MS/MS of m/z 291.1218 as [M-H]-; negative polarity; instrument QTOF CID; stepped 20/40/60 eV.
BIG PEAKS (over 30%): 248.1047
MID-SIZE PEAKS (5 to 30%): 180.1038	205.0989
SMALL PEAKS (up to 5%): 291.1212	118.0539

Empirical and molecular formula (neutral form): C12H16N6O3. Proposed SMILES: CCCc1c(C(=O)Nc2nnn[nH]2)[nH]c(C)c1C(=O)OC.
